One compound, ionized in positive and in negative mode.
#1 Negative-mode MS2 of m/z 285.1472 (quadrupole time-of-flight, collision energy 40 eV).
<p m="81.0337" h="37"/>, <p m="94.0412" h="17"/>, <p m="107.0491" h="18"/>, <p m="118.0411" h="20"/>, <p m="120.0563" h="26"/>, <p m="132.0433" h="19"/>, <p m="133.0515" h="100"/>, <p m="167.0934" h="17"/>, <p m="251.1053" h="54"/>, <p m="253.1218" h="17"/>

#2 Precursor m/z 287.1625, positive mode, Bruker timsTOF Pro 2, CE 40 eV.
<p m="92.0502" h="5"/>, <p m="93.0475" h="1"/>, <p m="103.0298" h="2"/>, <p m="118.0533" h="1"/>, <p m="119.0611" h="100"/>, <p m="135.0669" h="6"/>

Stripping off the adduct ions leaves 286.1545 from 285.1472 as [M-H]-, 286.1552 from 287.1625 as [M+H]+.
FORMULA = C14H18N6O
FRAGMENTS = from the [M-H]- precursor, 251.1053 C13H11N6-; 133.0515 C6H5N4-; 120.0563 C6H6N3-; 118.0411 C6H4N3-; 81.0337 C5H5O-
SMILES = C1C(OC)CC(c2ncn[nH]2)N1Cc1cc(C#N)n(C)c1
